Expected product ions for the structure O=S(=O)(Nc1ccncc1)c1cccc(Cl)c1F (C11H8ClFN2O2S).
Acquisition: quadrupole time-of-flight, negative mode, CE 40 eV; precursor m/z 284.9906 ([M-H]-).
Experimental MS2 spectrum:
91.0300	5	C5H3N2-
92.0386	100
93.0458	53	C5H5N2-
144.9858	4
165.0453	57
185.0506	5
201.0232	28
221.0286	12
264.9866	3	C11H6ClN2O2S-
284.9879	3	C11H7ClFN2O2S-
CCS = 155.2
